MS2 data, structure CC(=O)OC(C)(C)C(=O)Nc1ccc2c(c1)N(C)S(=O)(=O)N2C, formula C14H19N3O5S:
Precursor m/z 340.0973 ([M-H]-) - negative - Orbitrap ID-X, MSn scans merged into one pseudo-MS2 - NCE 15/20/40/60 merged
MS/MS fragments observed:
above 30% of base peak: 148.088 [C8H10N3-],234.124 [C12H16N3O2-] | 5-30%: 59.014 [C2H3O2-],133.064,200.083,276.134 [C14H18N3O3-],298.086 [C12H16N3O4S-] | below 5%: 131.049,216.114 [C12H14N3O-],340.094
